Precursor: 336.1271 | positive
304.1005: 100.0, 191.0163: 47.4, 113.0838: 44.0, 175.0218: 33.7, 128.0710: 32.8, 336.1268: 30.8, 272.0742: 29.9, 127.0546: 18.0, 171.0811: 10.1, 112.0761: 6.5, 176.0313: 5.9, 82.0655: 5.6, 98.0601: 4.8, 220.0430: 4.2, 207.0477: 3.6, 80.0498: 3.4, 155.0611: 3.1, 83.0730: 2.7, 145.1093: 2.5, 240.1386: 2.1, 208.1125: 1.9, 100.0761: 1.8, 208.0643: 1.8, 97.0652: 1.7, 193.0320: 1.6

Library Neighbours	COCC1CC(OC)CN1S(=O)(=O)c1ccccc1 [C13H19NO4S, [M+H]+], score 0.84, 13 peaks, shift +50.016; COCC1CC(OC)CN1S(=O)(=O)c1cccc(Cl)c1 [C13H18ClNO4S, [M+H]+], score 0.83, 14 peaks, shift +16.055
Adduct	[M+H]+
Neutral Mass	335.1191
Formula	C17H21NO4S
Smiles	O=S(=O)(c1ccc2ccccc2c1)N1CC(OC)CC1COC
Instrument	Bruker timsTOF Pro 2
Collision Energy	20 eV
Ccs	169.8
